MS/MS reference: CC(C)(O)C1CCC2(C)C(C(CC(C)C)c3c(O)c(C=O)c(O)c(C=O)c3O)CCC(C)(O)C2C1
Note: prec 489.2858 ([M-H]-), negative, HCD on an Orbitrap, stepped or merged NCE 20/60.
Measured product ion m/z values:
207.029  1.000; 489.284  0.193; 205.014  0.149; 165.019  0.071; 445.258  0.060; 193.014  0.048; 487.271  0.045; 373.273  0.036; 220.037  0.033; 357.278  0.030; 179.035  0.025; 137.024  0.021
